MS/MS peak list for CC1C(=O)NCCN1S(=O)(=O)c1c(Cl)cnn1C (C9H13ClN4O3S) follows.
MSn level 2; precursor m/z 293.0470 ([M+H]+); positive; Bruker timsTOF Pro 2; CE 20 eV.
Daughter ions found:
149.038 248 C4H9N2O2S+
178.968 33 C4H4ClN2O2S+
222.010 75 C6H9ClN3O2S+
265.053 999 C8H14ClN4O2S+
293.048 56 C9H14ClN4O3S+
Ion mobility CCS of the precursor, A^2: 159.1
